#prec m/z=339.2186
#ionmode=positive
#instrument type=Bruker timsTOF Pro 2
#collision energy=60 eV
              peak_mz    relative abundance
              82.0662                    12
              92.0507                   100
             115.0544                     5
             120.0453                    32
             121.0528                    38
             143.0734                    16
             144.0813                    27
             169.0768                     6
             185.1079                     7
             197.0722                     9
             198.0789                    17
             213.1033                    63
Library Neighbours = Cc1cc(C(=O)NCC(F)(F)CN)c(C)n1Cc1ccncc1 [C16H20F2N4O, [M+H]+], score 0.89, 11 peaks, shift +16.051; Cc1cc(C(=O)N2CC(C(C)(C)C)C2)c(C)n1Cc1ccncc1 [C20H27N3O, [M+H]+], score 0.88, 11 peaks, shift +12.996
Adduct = [M+H]+
Formula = C20H26N4O
Smiles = Cc1cc(C(=O)N2CCC3(CN(C)C3)C2)c(C)n1Cc1ccncc1
